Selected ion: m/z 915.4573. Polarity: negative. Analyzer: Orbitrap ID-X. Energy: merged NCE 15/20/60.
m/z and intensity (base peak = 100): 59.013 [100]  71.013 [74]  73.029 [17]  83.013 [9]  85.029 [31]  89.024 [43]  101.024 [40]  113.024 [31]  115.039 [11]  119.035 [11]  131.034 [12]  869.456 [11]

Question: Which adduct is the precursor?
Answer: [M+HCOO]-
Question: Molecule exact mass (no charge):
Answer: 870.4613
Question: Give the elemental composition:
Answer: C44H70O17
Question: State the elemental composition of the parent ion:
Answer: C45H71O19-
Question: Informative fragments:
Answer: 113.024 = hexuronic-acid or hexose ring fragment; 59.013 = acetate or sugar cross-ring ion
Question: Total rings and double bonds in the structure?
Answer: 10
Question: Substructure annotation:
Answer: alcohol; glycoside; steroid-type tetracycle
Question: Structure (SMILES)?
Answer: CC1CCC2(OC1)OC1CC3C4CC=C5CC(OC6OC(CO)C(OC7OC(CO)C(O)C7O)C(O)C6OC6OC(C)C(O)C(O)C6O)CCC5(C)C4CCC3(C)C1(O)C2C
Question: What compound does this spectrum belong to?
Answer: PolyphyllinH
Question: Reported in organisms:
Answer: Paris polyphylla, Paris mairei
